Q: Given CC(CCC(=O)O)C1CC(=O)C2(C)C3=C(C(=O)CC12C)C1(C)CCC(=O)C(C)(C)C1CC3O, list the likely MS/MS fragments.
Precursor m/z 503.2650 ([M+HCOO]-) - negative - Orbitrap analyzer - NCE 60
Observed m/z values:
59.013:10[C2H3O2-] 97.065:9[C6H9O-] 111.044:6[C6H7O2-] 149.060:100[C9H9O2-] 193.122:3[C12H17O2-] 209.117:30[C12H17O3-] 247.133:12[C15H19O3-] 261.148:4[C16H21O3-] 285.148:4[C18H21O3-] 287.164:8[C18H23O3-] 301.180:4[C19H25O3-] 457.259:10[C27H37O6-]
